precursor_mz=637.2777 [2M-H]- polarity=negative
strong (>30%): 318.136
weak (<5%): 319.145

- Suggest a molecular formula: C17H21NO5
- Assign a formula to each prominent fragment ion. 318.136 C17H20NO5-
- Instrument: Bruker timsTOF Pro 2
- Which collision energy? 20 eV
- CCS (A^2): 244.4
